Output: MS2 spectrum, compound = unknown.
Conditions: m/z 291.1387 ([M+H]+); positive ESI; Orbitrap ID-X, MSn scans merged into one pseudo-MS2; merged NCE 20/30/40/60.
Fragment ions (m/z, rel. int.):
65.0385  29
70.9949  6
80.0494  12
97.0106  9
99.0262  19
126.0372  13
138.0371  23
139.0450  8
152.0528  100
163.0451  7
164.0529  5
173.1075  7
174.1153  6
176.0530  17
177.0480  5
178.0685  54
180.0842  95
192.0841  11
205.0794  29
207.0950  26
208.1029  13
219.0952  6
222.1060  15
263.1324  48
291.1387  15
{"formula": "C13H18N6S", "smiles": "Cn1nnnc1N1CCCC(c2nc3c(s2)CCC3)C1"}
